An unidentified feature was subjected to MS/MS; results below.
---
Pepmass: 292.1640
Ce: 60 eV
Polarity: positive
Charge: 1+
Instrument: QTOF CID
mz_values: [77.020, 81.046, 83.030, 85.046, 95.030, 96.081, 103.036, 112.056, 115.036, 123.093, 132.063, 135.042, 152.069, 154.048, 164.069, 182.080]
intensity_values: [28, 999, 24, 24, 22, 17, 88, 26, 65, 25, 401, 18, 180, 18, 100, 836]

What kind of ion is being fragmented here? [M+H]+
Suggest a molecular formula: C13H20F3N3O
Compound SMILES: CC(C)n1ccnc1CN1CCC(O)(C(F)(F)F)CC1
